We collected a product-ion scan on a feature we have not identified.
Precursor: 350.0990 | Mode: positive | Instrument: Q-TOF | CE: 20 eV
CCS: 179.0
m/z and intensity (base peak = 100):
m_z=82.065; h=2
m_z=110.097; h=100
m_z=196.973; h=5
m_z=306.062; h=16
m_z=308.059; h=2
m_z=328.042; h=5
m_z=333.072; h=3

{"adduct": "[M+NH4]+", "formula": "C16H16N2O2S2", "smiles": "N#CC1(N(C2CC2)S(=O)(=O)c2csc3ccccc23)CCC1"}
